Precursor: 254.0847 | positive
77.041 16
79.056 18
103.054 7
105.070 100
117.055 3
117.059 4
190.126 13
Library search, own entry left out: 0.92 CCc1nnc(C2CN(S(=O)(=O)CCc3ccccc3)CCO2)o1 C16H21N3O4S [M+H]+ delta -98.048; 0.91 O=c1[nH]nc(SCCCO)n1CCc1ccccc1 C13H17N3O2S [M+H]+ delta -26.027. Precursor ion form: [M+H-NH3]+. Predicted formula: C12H18N2O3S. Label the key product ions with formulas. 105.070 C8H9+, 103.054 C8H7+. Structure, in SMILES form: NCc1ccccc1CS(=O)(=O)N1CCOCC1. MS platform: Bruker timsTOF Pro 2. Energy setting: 40 eV. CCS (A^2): 147.6.
